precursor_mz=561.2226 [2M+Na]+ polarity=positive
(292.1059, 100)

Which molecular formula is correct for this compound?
C15H15N3O2
Assign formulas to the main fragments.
292.1059 C15H15N3NaO2+
Instrument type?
Bruker timsTOF Pro 2
Which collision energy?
20/40/60 eV combined
CCS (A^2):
226.7
